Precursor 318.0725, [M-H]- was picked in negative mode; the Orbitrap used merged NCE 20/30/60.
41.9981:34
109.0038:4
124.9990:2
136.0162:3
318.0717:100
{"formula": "C14H13N3O6", "smiles": "COc1ccc(C=Cc2[nH]c(=O)[nH]c(=O)c2[N+](=O)[O-])cc1OC", "name": "S.pombe lumazine synthase-IN-1"}
